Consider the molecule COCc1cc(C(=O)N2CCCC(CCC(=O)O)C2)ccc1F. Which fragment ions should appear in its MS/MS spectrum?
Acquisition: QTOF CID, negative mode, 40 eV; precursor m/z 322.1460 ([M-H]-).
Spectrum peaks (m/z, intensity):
(107.0305 : 19) <C7H4F->
(139.0568 : 100) <C8H8FO->
(164.0516 : 11) <C9H7FNO->
(176.0523 : 12) <C10H7FNO->
(216.0831 : 11) <C13H11FNO->
(226.1238 : 18) <C15H16NO->
(246.1303 : 19) <C15H17FNO->
(278.1566 : 11) <C16H21FNO2->
CCS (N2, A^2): 176.0
